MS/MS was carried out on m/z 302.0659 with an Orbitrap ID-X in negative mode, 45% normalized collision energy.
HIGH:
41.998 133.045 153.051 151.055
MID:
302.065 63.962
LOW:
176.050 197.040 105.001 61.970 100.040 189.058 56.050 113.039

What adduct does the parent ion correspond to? [M-H]-. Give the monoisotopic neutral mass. 303.0741. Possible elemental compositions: C16H14FNO2S (+0.8 ppm), C13H15F2NO3S (-3.0 ppm), C19H13NOS (+4.6 ppm); 23 CHNOPSFCl formulas within 5 ppm. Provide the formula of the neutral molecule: C13H15F2NO3S. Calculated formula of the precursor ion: C13H14F2NO3S-. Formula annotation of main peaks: 153.051 C9H7F2-, 133.045 C9H6F-, 63.962 O2S-, 41.998 CNO-. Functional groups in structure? amide, sulfonamide, benzene ring, aryl fluoride. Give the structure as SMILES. C(=O)(NS(=O)(=O)CCC)c1cc(C2CC2)c(F)cc1F.
